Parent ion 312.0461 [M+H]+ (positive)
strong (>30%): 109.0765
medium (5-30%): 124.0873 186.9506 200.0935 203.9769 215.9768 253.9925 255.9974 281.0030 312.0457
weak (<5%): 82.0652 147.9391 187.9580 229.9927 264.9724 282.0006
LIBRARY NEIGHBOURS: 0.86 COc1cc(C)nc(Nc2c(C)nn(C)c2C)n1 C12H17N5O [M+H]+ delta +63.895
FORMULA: C11H14BrN5O
RDBE: 7
SMILES: COc1nc(Nc2c(C)nn(C)c2C)ncc1Br
NAME: 5-bromo-4-methoxy-N-(1,3,5-trimethyl-1H-pyrazol-4-yl)pyrimidin-2-amine
INSTRUMENT: Bruker timsTOF Pro 2
COLLISION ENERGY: 40 eV
CCS: 165.5
